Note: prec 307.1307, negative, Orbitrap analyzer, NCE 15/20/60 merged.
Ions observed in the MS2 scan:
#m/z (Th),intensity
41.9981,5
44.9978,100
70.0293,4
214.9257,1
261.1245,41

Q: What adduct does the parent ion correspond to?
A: [M+HCOO]-
Q: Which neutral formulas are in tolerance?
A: C14H18N2O3 (+2.9 ppm), C12H23O4P (-3.4 ppm), C12H20F2N2S (+3.7 ppm); 6 CHNOPSFCl formulas within 5 ppm
Q: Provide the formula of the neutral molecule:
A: C14H18N2O3
Q: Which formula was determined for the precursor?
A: C15H19N2O5-
Q: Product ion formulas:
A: 261.1245 C14H17N2O3-, 70.0293 C3H4NO-, 41.9981 CNO-
Q: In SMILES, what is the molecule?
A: COc1cccc(CNC(=O)C2CCC(=O)NC2)c1
